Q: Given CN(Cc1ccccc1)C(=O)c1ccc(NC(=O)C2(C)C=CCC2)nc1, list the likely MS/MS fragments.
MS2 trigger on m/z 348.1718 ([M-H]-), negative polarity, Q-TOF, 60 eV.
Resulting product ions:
91.0301	13
92.0380	100
119.0238	20
119.0406	3
120.0332	88
121.0169	4
148.0519	18
183.0583	5
183.0667	5
185.0703	2
197.0494	3
200.0965	35
209.0593	9
209.0728	8
240.1140	38
253.0870	3
CCS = 197.6
